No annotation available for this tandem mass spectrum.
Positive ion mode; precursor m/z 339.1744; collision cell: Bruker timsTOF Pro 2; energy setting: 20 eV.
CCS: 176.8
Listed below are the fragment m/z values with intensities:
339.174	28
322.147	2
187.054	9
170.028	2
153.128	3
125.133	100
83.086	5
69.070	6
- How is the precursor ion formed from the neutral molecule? [M+H]+
- MolecularFormula: C17H26N2O3S
- Proposed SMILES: CC1CCC(C)(C(=O)NCc2ccccc2S(N)(=O)=O)C1(C)C
